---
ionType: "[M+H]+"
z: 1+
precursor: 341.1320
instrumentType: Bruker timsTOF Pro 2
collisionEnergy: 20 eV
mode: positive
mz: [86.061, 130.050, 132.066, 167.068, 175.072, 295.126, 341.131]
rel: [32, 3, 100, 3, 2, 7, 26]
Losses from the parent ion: CH2O2 (formic acid (or H2O + CO)) to 295.126
Best-fit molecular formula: C16H18F2N2O4
Top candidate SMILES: O=C(O)C1CN(C(=O)NC2CC(c3cc(F)cc(F)c3)C2)CCO1
